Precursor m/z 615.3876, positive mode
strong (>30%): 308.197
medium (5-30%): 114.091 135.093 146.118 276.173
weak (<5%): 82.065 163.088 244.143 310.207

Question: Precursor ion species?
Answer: [2M+H]+
Question: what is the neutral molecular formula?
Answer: C16H25N3O3
Question: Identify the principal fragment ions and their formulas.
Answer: 308.197 C16H26N3O3+, 146.118 C7H16NO2+, 135.093 C8H11N2+, 114.091 C6H12NO+
Question: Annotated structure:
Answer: COCC1CC(OC)CN1C(=O)Cc1n[nH]c2c1CCCC2
Question: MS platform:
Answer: Bruker timsTOF Pro 2
Question: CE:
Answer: 20/40/60 eV combined
Question: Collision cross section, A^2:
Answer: 256.8
